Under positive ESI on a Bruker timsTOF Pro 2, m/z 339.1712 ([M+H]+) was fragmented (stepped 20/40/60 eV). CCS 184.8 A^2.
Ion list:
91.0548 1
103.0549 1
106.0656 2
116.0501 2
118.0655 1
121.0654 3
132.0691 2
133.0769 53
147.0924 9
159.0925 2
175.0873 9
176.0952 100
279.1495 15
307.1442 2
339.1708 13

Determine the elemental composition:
C20H22N2O3
Name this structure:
methyl 2-[(1-methyl-2-oxo-1,2,3,4-tetrahydroquinolin-6-yl)amino]-3-phenylpropanoate
Structure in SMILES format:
COC(=O)C(Cc1ccccc1)Nc1ccc2c(c1)CCC(=O)N2C
